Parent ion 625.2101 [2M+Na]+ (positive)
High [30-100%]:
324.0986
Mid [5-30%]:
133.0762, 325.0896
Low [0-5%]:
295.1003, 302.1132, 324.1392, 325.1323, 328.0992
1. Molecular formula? C12H19N3O4S
2. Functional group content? carboxylic acid, sulfonamide, pyrrolidine, imidazole
3. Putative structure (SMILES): CC(C)c1nc(S(=O)(=O)N2C(C)CCC2C(=O)O)c[nH]1
4. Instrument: Bruker timsTOF Pro 2
5. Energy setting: stepped 20/40/60 eV
6. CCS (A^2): 234.8
